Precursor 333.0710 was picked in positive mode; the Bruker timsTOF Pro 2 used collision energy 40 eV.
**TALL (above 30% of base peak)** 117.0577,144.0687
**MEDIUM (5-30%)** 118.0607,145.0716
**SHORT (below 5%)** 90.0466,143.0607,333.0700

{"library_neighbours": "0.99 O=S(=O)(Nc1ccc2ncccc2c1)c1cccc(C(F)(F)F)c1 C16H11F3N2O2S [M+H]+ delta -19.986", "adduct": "[M+H]+", "neutral_mass": "332.0631", "formula": "C16H13FN2O3S", "fragments": "144.0687 C9H8N2+", "rdbe": "11", "groups": "methoxy, sulfonamide, benzene ring, pyridine, aryl fluoride", "smiles": "COc1cc(S(=O)(=O)Nc2cnc3ccccc3c2)ccc1F"}
